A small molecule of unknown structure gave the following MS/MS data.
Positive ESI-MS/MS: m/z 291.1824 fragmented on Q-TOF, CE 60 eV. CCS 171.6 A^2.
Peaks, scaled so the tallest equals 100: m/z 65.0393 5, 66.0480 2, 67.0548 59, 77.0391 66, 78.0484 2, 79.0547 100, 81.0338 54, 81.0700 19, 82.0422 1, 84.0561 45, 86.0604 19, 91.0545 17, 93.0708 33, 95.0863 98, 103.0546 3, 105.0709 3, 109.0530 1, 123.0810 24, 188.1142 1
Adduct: [M+H]+
Neutral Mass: 290.1743
Precursor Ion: C15H23N4O2+
Fragments: 95.0863 C7H11+, 81.0338 C5H5O+, 79.0547 C6H7+, 77.0391 C6H5+, 67.0548 C5H7+
Formula: C15H22N4O2
Rdbe: 7
Groups: amide, morpholine
Smiles: Cn1ncnc1C1COCCN1C(=O)C1C2CCCCC21
Name: 4-{bicyclo[4.1.0]heptane-7-carbonyl}-3-(1-methyl-1H-1,2,4-triazol-5-yl)morpholine
